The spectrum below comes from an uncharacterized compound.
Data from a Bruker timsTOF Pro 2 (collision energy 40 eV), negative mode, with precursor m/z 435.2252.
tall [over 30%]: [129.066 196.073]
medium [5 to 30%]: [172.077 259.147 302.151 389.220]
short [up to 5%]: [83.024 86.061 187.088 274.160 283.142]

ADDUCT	[M+HCOO]-
NEUTRAL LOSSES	CH2O2 (formic acid from the adduct) to 389.220
FORMULA	C20H30N4O4
SMILES	CC(c1ccccc1)C(CNC(=O)N1CCOCC1)NC(=O)N1CCOCC1
NAME	N-{1-[(morpholine-4-carbonyl)amino]-3-phenylbutan-2-yl}morpholine-4-carboxamide
